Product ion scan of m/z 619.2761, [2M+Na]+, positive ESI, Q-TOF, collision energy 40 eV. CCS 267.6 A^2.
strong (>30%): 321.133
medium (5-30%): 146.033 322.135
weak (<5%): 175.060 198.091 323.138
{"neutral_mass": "298.1430", "precursor_ion": "C32H36N8NaO4+", "fragments": "321.133 C16H18N4NaO2+, 146.033 C5H5N3NaO+", "formula": "C16H18N4O2", "smiles": "Cn1ccc(NC(=O)N2CC=C(c3ccc(O)cc3)CC2)n1"}
